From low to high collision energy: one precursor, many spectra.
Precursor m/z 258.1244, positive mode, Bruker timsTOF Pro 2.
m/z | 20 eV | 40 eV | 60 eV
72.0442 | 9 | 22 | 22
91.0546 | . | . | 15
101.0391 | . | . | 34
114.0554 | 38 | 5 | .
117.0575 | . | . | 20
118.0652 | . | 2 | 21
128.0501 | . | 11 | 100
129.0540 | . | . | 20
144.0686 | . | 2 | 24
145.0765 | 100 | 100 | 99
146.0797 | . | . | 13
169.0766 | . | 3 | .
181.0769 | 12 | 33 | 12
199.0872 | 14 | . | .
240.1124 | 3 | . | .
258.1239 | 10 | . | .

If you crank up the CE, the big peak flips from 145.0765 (C9H9N2+) to 128.0501 (C9H6N+).
Ionization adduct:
[M+H]+
Annotate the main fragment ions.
199.0872 C12H11N2O+, 181.0769 C12H9N2+, 145.0765 C9H9N2+, 144.0686 C9H8N2+, 128.0501 C9H6N+, 114.0554 C5H8NO2+, 72.0442 C3H6NO+
Molecular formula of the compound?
C14H15N3O2
Any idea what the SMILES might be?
CC(=O)NCCC(=O)Nc1cccc2cccnc12
